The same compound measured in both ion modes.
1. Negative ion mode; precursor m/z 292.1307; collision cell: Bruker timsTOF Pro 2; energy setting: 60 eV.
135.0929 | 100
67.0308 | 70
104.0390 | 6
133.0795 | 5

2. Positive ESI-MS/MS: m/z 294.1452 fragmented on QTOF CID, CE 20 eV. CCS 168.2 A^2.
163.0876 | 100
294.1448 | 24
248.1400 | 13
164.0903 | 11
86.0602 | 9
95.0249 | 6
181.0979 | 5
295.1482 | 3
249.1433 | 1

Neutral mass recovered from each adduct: 293.1380 from 292.1307 as [M-H]-; 293.1379 from 294.1452 as [M+H]+.
Formula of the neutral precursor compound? C14H19N3O4. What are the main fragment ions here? from the [M-H]- precursor, 135.0929 C8H11N2-, 104.0390 C6H4N2-, 67.0308 C3H3N2-. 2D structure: O=C(O)C1COCCN1C(=O)c1ccn(C2CCCC2)n1.
